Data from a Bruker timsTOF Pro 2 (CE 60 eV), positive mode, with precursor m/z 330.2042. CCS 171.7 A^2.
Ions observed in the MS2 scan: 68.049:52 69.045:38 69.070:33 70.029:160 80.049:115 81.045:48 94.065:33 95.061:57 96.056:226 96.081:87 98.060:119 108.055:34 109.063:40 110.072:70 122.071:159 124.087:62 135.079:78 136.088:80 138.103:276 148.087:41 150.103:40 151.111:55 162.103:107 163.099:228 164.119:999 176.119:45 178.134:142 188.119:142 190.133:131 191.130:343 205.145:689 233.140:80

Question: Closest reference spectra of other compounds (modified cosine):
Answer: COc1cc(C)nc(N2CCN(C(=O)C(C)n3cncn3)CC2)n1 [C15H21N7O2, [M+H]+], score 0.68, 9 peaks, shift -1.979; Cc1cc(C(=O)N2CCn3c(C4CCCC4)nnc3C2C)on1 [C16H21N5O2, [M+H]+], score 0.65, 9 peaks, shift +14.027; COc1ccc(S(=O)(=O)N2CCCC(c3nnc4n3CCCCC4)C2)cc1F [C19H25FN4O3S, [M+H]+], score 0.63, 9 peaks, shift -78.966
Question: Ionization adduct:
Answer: [M+H]+
Question: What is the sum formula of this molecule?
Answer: C16H23N7O
Question: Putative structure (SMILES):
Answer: C1(c2nnc3n2CCN(C(=O)CCn2ccnn2)C3C)CCCC1
